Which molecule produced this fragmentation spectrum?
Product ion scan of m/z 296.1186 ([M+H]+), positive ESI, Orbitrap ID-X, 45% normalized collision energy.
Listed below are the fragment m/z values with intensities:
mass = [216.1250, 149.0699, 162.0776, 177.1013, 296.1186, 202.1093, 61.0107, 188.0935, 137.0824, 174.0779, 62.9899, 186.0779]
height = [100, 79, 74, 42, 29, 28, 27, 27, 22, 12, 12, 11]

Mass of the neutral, [M+H]+ basis: 296.1186 - 1.0073 = 295.1113 Da
There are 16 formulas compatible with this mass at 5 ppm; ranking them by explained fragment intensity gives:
C12H17N5O2S +3.5 ppm, 100%
C7H12F3N9O -1.2 ppm, 74%
C10H11F2N9 +2.6 ppm, 68%
C9H15F6N3O -2.1 ppm, 41%
m/z 61.0107 fits C12H17N5O2S (as C2H5S+) and rules out C7H12F3N9O.
The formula C12H17N5O2S best accounts for the observed fragments, at +3.5 ppm and RDBE 7.
Product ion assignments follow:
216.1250 C11H14N5+, loss of CH4O2S
202.1093 C10H12N5+, loss of C2H6O2S
188.0935 C9H10N5+, loss of C3H8O2S
162.0776 C7H8N5+, loss of C5H10O2S
61.0107 C2H5S+, loss of C10H13N5O2
Portions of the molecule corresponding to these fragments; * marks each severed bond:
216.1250 *C1CN(c2cc(CCC)nc3ncnn23)C1
Identified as CCCc1cc(N2CC(S(C)(=O)=O)C2)n2ncnc2n1 (molecular formula C12H17N5O2S).
